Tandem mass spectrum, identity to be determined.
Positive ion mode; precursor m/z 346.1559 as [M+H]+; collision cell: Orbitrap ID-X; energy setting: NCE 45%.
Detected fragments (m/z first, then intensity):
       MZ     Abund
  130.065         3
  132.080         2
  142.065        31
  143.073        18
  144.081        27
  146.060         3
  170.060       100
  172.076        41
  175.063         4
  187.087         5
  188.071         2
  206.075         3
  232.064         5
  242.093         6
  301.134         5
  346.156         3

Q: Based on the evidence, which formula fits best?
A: C21H19N3O2
Q: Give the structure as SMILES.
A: Cc1ccnc2ccc(C(=O)N3Cc4ccccc4CC3C(N)=O)cc12
